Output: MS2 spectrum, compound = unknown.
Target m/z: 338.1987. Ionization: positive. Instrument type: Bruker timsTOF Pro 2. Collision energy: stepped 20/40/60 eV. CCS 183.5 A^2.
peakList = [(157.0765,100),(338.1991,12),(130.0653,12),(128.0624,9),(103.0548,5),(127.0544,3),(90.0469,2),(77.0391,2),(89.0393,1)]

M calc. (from [M+H]+): 338.1987 - 1.0073 = 337.1914 Da
Candidates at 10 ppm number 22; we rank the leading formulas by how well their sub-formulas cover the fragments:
C16H24FN5O2 +0.1 ppm, 100%
C17H28N3O2P -1.5 ppm, 100%
C19H23N5O +3.4 ppm, 100%
C16H27N5OS -6.5 ppm, 100%
C19H31NS2 +4.8 ppm, 22%
Result: C19H23N5O (+3.4 ppm, RDBE 11). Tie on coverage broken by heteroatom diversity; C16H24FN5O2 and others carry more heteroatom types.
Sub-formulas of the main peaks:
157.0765 C10H9N2+, loss of C9H15N3O
130.0653 C9H8N+, loss of C10H16N4O
128.0624 C10H8+, loss of C9H16N5O
127.0544 C10H7+, loss of C9H17N5O
103.0548 C8H7+, loss of C11H17N5O
Suggested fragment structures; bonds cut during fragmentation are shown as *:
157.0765 *Cc1ccc(-n2cccn2)cc1
With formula C19H23N5O, the structure that explains the spectrum is Cc1cnn(CC2CN(Cc3ccc(-n4cccn4)cc3)CCO2)c1.
